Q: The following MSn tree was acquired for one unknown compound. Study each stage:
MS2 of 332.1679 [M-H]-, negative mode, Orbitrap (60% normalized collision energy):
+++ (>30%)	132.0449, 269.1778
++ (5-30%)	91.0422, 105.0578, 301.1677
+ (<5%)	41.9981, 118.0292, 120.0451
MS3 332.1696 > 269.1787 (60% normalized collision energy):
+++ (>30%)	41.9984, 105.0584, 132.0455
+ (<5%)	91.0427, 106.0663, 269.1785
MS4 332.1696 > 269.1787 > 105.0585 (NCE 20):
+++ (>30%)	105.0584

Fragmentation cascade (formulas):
C19H26NO2S- -(CH3OS)-> C18H23NO- -(C11H16O)-> C7H7N-
MolecularFormula: C19H27NO2S
Which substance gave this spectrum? N-[3-(methanesulfinylmethyl)phenyl]-decahydronaphthalene-2-carboxamide
Enter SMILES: C[S+]([O-])Cc1cccc(NC(=O)C2CCC3CCCCC3C2)c1
